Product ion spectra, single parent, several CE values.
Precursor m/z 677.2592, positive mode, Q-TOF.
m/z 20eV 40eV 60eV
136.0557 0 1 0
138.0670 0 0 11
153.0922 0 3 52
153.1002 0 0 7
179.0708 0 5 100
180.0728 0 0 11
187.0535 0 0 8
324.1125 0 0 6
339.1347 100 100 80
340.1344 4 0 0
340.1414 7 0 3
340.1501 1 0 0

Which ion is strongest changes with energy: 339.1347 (C19H19N2O4+) at the low end, 179.0708 (C10H11O3+) at the high end.
- So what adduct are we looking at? [2M+H]+
- Deduce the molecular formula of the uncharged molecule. C19H18N2O4
- Enter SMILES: COc1cc(C(=O)Nc2ccc(-c3cnco3)cc2)cc(OC)c1C
